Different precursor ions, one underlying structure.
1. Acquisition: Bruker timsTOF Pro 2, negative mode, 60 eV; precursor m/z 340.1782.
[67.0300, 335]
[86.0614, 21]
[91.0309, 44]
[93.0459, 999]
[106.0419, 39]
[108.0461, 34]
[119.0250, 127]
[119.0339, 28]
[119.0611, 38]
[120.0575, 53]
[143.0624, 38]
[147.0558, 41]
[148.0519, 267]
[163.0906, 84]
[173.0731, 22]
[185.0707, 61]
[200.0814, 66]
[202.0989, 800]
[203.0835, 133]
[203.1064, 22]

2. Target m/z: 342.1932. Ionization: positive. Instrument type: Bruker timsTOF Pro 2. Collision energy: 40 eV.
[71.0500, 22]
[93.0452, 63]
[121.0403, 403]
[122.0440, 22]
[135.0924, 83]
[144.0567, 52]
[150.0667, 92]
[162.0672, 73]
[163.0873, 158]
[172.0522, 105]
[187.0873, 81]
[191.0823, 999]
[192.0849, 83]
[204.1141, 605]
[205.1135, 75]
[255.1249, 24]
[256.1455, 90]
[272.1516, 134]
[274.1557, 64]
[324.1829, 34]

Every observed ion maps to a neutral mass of 341.1855 from 340.1782 as [M-H]-, 341.1859 from 342.1932 as [M+H]+.
What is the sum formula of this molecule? C18H23N5O2
Formula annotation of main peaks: from the [M+H]+ precursor, 272.1516 C14H18N5O+, 204.1141 C11H14N3O+, 191.0823 C10H11N2O2+, 163.0873 C9H11N2O+, 121.0403 C6H5N2O+
Report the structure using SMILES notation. c1c(C(=O)N2CCC(n3cccn3)CC2)ccnc1NC(=O)C(C)C
Name: 2-methyl-N-{4-[4-(1H-pyrazol-1-yl)piperidine-1-carbonyl]pyridin-2-yl}propanamide
